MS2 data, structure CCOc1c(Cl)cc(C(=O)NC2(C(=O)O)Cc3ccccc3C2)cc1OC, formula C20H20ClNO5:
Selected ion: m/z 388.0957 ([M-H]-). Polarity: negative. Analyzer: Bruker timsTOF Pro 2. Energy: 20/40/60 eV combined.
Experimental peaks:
       m/z     height assignment
================================
  115.0548         17      C9H7-
  155.9984         11  C7H5ClO2-
  156.0455          6   C10H6NO-
  158.0611          6   C10H8NO-
  159.0453         10   C10H7O2-
  228.0431         17 C10H11ClNO3-
  248.0716         13
  264.1032         14 C17H14NO2-
  265.0740          6
  315.0662          6
  344.1061         49 C19H19ClNO3-
  388.0959        100 C20H19ClNO5-
CCS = 200.5
